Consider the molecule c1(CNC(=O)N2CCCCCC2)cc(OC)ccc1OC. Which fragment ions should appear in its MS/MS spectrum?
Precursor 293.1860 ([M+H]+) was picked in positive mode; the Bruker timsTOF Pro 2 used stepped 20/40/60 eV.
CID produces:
77.0401 : 6
78.0473 : 4
91.0554 : 15
106.0422 : 2
121.0657 : 35
123.0813 : 5
126.0923 : 12
151.0760 : 100
293.1870 : 4
CCS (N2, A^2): 171.2
